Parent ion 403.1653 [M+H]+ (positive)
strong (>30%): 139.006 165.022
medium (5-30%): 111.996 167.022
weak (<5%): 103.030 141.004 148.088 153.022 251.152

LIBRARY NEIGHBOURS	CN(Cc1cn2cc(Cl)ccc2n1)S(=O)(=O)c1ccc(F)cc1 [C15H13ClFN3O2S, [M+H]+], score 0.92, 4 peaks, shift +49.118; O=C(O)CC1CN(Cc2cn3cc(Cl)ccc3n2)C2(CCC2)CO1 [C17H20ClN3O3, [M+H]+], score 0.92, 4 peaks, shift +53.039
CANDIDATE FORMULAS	C19H23ClN6O2 (+2.3 ppm), C17H27N2O7P (+6.1 ppm), C14H21ClF2N10 (-6.7 ppm), C19H20F2N6O2 (-8.8 ppm), C16H29F2O7P (-9.6 ppm); 134 CHNOPSFCl formulas within 10 ppm
FORMULA	C19H23ClN6O2
SMILES	COCC(=O)Nc1c[nH]nc1C1CCCN(Cc2cn3cc(Cl)ccc3n2)C1
INSTRUMENT	Bruker timsTOF Pro 2
COLLISION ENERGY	60 eV
CCS	199.8
